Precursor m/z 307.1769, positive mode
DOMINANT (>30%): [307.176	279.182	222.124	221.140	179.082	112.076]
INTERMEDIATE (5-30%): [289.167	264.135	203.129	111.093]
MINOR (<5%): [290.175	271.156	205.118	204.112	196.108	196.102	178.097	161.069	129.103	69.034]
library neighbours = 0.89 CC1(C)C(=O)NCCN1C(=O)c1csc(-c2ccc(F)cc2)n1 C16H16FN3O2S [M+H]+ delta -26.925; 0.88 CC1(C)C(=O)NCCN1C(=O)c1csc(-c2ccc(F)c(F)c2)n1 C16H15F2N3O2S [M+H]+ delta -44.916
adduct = [M+H]+
neutral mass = 306.1692
formula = C15H22N4O3
neutral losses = CO (carbon monoxide) to 279.182
smiles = CC1Cc2c(C(=O)N3CCNC(=O)C3(C)C)n[nH]c2C(C)O1
name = rac-4-[(5R,7S)-5,7-dimethyl-1H,4H,5H,7H-pyrano[3,4-c]pyrazole-3-carbonyl]-3,3-dimethylpiperazin-2-one
instrument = Bruker timsTOF Pro 2
collision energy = 20 eV
ccs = 174.6
